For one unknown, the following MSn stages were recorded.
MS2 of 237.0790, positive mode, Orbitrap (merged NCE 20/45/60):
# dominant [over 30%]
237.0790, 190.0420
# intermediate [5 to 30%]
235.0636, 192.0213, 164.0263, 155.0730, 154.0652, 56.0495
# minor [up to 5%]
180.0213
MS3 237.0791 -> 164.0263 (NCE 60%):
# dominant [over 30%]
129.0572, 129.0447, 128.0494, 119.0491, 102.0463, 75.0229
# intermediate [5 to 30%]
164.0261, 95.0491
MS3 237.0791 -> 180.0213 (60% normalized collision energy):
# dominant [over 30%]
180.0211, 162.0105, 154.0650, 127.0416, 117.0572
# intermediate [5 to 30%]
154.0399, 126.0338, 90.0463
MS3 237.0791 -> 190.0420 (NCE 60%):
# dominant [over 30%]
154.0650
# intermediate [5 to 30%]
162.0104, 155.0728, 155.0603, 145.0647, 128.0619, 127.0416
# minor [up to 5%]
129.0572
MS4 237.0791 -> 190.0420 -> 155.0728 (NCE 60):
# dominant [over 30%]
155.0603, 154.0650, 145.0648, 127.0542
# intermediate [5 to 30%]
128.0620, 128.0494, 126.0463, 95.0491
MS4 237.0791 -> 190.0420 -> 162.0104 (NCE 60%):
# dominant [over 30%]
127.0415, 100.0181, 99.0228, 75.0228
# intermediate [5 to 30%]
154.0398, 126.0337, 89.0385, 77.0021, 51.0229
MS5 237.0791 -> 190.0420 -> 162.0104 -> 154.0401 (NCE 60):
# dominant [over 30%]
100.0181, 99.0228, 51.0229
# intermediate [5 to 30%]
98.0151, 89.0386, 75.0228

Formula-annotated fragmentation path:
C12H14ClN2O+ -(C3H7NO)-> C9H7ClN+
C12H14ClN2O+ -(C3H7N)-> C9H7ClNO+
C12H14ClN2O+ -(CH5NO)-> C11H9ClN+ -(Cl)-> C11H9N+
C12H14ClN2O+ -(CH5NO)-> C11H9ClN+ -(C2H4)-> C9H5ClN+
Adduct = [M+H]+
Formula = C12H13ClN2O
Smiles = O=C1Nc2cc(Cl)ccc2C12CCNCC2
